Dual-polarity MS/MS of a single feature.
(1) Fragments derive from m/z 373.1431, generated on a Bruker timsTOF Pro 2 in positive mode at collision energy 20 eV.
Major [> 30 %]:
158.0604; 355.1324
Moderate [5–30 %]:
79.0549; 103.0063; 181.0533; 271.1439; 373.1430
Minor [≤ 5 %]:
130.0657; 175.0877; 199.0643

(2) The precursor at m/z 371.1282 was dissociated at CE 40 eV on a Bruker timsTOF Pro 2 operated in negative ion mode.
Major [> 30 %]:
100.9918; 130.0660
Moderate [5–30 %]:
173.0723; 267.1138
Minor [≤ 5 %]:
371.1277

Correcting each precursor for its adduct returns 372.1358 from 373.1431 as [M+H]+, 372.1355 from 371.1282 as [M-H]-.
Q: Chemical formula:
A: C19H21ClN4O2
Q: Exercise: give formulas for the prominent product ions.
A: from the [M+H]+ precursor, 355.1324 C19H20ClN4O+, 181.0533 C9H10ClN2+, 158.0604 C10H8NO+, 103.0063 C3H4ClN2+, 79.0549 C6H7+
Q: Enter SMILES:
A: Cc1cc(C#N)cc(C)c1C(=O)NC1CC(Cn2cc(Cl)cn2)CC1O
